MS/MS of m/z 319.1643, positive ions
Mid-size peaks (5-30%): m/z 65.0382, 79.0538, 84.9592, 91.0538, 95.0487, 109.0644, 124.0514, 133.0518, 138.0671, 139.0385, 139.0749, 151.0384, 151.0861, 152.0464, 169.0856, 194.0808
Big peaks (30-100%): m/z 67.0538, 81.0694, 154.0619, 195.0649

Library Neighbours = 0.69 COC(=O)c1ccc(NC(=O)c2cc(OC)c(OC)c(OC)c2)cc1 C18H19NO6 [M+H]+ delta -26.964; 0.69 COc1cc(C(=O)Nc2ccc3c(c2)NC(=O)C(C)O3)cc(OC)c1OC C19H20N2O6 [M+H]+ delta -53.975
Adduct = [M+H]+
Candidate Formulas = C12H23ClN6O2 (-0.2 ppm), C13H26F3O3P (-0.4 ppm), C17H22N2O4 (-2.9 ppm); 17 CHNOPSFCl formulas within 5 ppm
Formula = C17H22N2O4
Precursor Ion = C17H23N2O4+
Groups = amide; methoxy; benzene ring
Smiles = COc1cc(C(=O)NN=C2CC3CCC2C3)cc(OC)c1OC
Instrument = Orbitrap ID-X
Collision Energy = NCE 60%
